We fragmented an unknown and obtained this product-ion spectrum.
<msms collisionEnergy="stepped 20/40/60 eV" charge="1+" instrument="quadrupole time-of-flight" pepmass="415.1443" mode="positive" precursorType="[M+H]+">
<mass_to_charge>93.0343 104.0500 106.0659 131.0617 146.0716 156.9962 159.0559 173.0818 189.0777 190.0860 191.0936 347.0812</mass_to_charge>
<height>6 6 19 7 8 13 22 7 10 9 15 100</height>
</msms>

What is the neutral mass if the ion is [M+H]+? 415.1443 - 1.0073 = 414.1370 Da.
186 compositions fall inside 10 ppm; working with C20H22N4O4S (+2.0 ppm; RDBE 12).
Can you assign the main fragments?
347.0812 C15H15N4O4S+, loss of C5H8
191.0936 C9H11N4O+, loss of C11H12O3S
159.0559 C9H7N2O+, loss of C11H16N2O3S
156.9962 C6H5O3S+, loss of C14H18N4O
106.0659 C7H8N+, loss of C13H15N3O4S
For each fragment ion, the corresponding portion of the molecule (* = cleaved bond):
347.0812 *Oc1ccc(S(=O)(=O)Nc2cccc(-n3cn[nH]c3=O)c2C)cc1
191.0936 *Nc1cccc(-n2cn[nH]c2=O)c1C
156.9962 *Oc1ccc(S(*)(=O)=O)cc1
106.0659 *Nc1cccc(*)c1C
Candidate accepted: Cc1c(NS(=O)(=O)c2ccc(OC3CCCC3)cc2)cccc1-n1cn[nH]c1=O, C20H22N4O4S.
